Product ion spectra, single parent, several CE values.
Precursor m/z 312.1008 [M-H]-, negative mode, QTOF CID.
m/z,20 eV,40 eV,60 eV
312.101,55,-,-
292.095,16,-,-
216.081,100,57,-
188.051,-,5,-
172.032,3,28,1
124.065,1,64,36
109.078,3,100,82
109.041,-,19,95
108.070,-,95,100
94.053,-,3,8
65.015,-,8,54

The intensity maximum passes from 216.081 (C8H14N3O2S-) at low energy to 108.070 (C6H8N2-) at high energy.
FORMULA	C11H18F3N3O2S
SMILES	CCN(CCC(F)(F)F)S(=O)(=O)c1c[nH]c(C(C)C)n1
